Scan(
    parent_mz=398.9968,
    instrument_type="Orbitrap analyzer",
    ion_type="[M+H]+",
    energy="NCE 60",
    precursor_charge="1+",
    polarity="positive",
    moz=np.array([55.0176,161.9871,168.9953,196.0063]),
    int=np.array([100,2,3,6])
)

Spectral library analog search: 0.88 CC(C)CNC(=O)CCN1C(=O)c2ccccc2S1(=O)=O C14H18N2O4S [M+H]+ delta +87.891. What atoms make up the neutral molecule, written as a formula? C16H12Cl2N2O4S. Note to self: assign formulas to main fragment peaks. 196.0063 C8H6NO3S+; 55.0176 C3H3O+. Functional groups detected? amide, lactam, sulfonamide, benzene ring, aryl chloride. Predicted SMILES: O=C(CCN1C(=O)c2ccccc2S1(=O)=O)Nc1cc(Cl)ccc1Cl.
